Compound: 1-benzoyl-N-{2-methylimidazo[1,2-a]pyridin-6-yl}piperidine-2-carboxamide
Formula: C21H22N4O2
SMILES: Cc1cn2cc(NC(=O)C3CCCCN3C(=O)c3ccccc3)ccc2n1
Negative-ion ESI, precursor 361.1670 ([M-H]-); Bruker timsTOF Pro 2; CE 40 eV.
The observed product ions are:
mz,intensity
110.062,84
120.044,68
121.029,102
146.072,999
172.051,552
186.092,68
188.108,88
240.115,251
250.099,93
255.125,47
283.120,188
361.168,641
